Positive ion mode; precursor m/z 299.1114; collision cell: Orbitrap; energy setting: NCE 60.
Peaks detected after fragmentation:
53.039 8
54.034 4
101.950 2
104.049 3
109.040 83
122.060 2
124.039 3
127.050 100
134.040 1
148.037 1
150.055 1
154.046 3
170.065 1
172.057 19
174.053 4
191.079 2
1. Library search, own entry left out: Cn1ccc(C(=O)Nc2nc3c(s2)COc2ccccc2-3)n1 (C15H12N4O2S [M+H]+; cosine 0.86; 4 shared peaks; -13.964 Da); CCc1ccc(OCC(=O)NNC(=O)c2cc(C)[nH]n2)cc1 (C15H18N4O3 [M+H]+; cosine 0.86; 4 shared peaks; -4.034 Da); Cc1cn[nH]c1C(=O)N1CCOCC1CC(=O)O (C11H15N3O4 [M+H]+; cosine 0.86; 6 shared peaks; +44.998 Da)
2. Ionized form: [M+H]+
3. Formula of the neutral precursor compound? C13H13F3N4O
4. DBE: 8
5. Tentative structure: Cc1cc(C(=O)NC(C)c2ccc(C(F)(F)F)nc2)n[nH]1
